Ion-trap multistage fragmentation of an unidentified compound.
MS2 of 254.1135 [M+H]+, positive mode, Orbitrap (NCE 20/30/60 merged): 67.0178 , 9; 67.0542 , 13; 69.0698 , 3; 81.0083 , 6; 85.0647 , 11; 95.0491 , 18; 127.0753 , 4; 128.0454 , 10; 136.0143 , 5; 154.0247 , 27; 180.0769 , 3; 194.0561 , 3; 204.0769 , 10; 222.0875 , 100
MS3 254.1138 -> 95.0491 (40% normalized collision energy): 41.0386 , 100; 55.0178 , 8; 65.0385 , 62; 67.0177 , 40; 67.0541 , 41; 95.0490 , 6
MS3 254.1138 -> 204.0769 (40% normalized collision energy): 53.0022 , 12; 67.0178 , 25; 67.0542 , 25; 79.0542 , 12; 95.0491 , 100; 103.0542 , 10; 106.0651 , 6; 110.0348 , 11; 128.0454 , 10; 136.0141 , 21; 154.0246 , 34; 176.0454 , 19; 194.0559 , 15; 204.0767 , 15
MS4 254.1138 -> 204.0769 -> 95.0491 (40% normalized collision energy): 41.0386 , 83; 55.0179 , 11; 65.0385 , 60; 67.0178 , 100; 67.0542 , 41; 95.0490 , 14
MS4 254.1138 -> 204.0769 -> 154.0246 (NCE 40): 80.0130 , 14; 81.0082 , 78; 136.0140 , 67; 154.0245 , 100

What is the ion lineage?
C11H16N3O4+ -(C5H9N3O3)-> C6H7O+
C11H16N3O4+ -(CH6O2)-> C10H10N3O2+ -(C4H3N3O)-> C6H7O+
Formula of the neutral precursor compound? C11H15N3O4. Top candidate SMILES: COC1(CC(=O)Nc2cc(C(=O)O)[nH]n2)CCC1. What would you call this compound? 5-[2-(1-methoxycyclobutyl)acetamido]-1H-pyrazole-3-carboxylic acid.
